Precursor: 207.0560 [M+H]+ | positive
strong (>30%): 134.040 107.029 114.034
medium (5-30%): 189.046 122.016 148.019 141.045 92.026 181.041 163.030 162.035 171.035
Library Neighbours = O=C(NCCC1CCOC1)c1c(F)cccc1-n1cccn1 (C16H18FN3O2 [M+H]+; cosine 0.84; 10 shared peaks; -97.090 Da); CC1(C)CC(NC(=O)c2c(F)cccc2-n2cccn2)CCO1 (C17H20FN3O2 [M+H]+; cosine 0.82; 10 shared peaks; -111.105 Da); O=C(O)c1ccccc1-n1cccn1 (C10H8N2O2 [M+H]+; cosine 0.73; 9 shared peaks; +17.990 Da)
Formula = C10H7FN2O2
Neutral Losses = H2O (water) to 189.046; H4O2 (two waters) to 171.035
Smiles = c1(-n2cccn2)cccc(F)c1C(=O)O
Name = 2-fluoro-6-(1H-pyrazol-1-yl)benzoic acid
Instrument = Orbitrap ID-X
Collision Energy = NCE 60
